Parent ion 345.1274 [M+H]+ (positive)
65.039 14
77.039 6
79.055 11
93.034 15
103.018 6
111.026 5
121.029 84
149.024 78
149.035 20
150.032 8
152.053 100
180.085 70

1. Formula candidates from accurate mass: C18H20N2O3S (+1.9 ppm), C23H17FO2 (-3.3 ppm), C10H17ClN10O2 (-6.8 ppm); 81 CHNOPSFCl formulas within 10 ppm
2. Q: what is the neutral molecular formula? C18H20N2O3S
3. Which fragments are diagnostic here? 77.039 = phenyl
4. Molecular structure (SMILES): c1(C(=O)O)ccc(C(=O)NCCCc2nc3c(s2)CCCC3)cc1
5. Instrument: Bruker timsTOF Pro 2
6. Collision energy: 60 eV
7. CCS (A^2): 187.8
